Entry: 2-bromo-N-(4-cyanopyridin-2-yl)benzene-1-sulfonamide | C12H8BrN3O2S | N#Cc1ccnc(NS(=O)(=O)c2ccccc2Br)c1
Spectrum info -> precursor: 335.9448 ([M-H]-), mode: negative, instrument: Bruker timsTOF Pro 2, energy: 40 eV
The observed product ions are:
less abundant (5–30 %): 116.025 [C6H2N3-] 118.042 [C6H4N3-] 165.043 244.974 | abundant (> 30 %): 78.919 [Br-]
CCS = 159.8
